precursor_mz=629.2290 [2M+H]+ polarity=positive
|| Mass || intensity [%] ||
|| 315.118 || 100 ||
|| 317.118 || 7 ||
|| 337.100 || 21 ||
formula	C14H19FN2O3S
precursor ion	C28H39F2N4O6S2+
rdbe	6
instrument	Bruker timsTOF Pro 2
collision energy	20 eV
ccs	236.9
